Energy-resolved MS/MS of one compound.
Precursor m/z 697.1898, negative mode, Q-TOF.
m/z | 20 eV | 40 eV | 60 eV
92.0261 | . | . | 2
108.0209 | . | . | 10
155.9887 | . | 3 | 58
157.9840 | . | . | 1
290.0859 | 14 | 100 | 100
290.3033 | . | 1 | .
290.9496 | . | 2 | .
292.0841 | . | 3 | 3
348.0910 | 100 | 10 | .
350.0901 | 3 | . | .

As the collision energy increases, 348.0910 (C17H18NO5S-) gives way to 290.0859 (C15H16NO3S-) as the dominant ion.
ADDUCT: [2M-H]-
FORMULA: C17H19NO5S
SMILES: CCc1ccccc1N(C)S(=O)(=O)c1ccc(OCC(=O)O)cc1
NAME: 2-{4-[(2-ethylphenyl)(methyl)sulfamoyl]phenoxy}acetic acid
